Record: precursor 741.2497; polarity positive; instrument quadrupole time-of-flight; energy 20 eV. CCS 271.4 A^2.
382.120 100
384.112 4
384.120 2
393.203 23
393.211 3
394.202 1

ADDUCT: [2M+Na]+
FORMULA: C18H21N3O3S
